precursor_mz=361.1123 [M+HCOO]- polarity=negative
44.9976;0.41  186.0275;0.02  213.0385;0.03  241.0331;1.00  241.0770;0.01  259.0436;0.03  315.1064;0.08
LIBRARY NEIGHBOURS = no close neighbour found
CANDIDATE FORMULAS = C11H26ClN2O2PS (-0.1 ppm), C15H21FO4S (-1.1 ppm), C13H15F3N4O2 (-1.9 ppm), C9H21ClN4O6 (-2.7 ppm), C13H27Cl2O2P (+4.8 ppm); 25 CHNOPSFCl formulas within 5 ppm
FORMULA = C13H15F3N4O2
PRECURSOR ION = C14H16F3N4O4-
FRAGMENTS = 315.1064 C13H14F3N4O2-, 44.9976 CHO2-
SMILES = CC(C)(C)OC(=O)NCc1nnc2cc(C(F)(F)F)ccn12
INSTRUMENT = Orbitrap ID-X
COLLISION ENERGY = NCE 15%
